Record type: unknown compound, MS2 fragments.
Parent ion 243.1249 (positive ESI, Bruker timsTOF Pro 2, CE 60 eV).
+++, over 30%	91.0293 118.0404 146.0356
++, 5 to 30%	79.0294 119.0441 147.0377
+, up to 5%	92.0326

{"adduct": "[M+H]+", "precursor_ion": "C13H15N4O+", "fragments": "146.0356 C7H4N3O+, 118.0404 C6H4N3+", "formula": "C13H14N4O", "rdbe": "9", "smiles": "O=C(NC1CC1C1CC1)c1cnn2cccnc12"}
